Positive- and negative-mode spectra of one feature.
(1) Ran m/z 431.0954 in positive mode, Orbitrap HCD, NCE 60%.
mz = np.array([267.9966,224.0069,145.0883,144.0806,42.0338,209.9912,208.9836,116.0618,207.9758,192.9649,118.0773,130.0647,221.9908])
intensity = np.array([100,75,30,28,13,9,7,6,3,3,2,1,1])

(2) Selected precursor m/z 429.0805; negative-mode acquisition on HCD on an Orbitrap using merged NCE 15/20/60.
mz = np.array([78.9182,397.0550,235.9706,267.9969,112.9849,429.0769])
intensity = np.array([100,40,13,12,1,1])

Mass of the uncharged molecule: 430.0881 from 431.0954 as [M+H]+, 430.0878 from 429.0805 as [M-H]-.
formula: C21H23BrN2O3
fragments: from the [M-H]- precursor, 397.0550 C20H18BrN2O2-; 267.9969 C11H11BrNO2-; 235.9706 C10H7BrNO-; 78.9182 Br-
smiles: COC(=O)N1CCc2ccc(Br)cc2C1C(=O)Nc1c(C)cc(C)cc1C
